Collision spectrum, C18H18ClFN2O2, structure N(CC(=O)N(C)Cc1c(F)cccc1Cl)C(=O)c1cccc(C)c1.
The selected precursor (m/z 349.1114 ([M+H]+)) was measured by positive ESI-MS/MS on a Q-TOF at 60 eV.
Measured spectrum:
91.0549, int 66
119.0505, int 69
143.0071, int 100
CCS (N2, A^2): 253.2
